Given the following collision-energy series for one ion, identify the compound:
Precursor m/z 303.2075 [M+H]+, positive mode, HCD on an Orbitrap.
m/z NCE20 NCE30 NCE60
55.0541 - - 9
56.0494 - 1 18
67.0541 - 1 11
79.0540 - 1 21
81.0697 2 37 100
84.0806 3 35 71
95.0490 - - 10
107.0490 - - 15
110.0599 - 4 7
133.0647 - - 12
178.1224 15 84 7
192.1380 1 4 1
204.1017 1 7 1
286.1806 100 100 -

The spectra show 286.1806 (C18H24NO2+) as the strongest signal at low energy, with 81.0697 (C6H9+) taking its place at high energy.
1. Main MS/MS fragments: 286.1806 C18H24NO2+; 178.1224 C11H16NO+; 133.0647 C9H9O+; 107.0490 C7H7O+; 95.0490 C6H7O+; 84.0806 C5H10N+; 81.0697 C6H9+; 79.0540 C6H7+
2. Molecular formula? C18H26N2O2
3. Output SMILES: C1(C(=O)N2CCC(Oc3ccccc3)CC2)CCC(N)CC1
